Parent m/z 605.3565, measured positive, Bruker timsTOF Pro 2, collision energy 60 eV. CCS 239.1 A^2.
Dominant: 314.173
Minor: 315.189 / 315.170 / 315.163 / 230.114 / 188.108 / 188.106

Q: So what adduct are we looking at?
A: [2M+Na]+
Q: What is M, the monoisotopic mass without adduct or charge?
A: 291.1834
Q: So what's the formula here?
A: C17H25NO3
Q: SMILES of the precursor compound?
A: N(C(=O)CC1(O)CCCC1)C(C)Cc1cccc(OC)c1
